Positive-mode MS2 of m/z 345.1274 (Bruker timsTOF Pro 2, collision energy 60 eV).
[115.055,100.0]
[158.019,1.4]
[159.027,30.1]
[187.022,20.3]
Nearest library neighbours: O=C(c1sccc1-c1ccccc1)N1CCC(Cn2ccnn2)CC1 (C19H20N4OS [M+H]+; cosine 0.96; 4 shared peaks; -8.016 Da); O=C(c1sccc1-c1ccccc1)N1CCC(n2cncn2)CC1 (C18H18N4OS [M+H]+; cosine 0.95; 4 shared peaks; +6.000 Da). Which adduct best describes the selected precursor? [M+H]+. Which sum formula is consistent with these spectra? C18H20N2O3S. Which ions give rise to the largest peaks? 187.022 C11H7OS+; 159.027 C10H7S+. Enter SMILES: CC(O)C(=O)N1CCN(C(=O)c2cscc2-c2ccccc2)CC1.
